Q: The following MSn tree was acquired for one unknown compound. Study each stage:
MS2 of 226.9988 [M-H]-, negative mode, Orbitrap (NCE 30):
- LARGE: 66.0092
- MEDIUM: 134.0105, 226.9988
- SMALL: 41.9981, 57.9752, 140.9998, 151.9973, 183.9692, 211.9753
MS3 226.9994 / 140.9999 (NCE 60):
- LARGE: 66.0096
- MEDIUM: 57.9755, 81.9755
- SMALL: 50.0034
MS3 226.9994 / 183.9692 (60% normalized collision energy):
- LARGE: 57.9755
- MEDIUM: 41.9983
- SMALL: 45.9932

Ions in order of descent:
C5H3N6O3S-, minus CH3N2 gives C4N4O3S-
Q: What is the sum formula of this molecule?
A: C5H4N6O3S
Q: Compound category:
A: Aryl thioethers
Q: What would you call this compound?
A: Riamilovir
Q: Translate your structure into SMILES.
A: CSc1nc2nnc([N+](=O)[O-])c(=O)n2[nH]1
